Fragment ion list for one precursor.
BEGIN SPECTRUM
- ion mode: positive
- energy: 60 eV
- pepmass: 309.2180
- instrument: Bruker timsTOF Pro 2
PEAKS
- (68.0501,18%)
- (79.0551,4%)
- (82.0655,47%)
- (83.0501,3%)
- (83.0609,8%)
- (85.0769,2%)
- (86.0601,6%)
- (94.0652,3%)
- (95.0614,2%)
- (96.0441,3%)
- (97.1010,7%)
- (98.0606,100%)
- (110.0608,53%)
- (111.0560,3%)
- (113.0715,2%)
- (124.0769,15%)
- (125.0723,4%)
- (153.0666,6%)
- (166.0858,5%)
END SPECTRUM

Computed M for [M+H]+: 309.2180 - 1.0073 = 308.2107
10 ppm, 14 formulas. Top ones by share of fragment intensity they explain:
C10H28N8OS +0.1 ppm, 66%
C17H28N2O3 +2.4 ppm, 95%
C11H29N6O2P +5.7 ppm, 66%
C10H25FN8O2 +7.4 ppm, 67%
C12H26F2N6O -9.4 ppm, 64%
best_formula=C17H28N2O3 ppm_error=+2.4 rdbe=5
Fragment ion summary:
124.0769 C7H10NO+, loss of C10H19NO2
110.0608 C6H8NO+, loss of C11H21NO2
98.0606 C5H8NO+, loss of C12H21NO2
82.0655 C5H8N+, loss of C12H21NO3
68.0501 C4H6N+, loss of C13H23NO3
Putative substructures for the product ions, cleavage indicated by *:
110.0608 *Cc1c(C)noc1C
98.0606 *c1c(C)noc1C
Answer: C17H28N2O3, CCC(OC1CCCC(C)C1)C(=O)NCc1c(C)noc1C
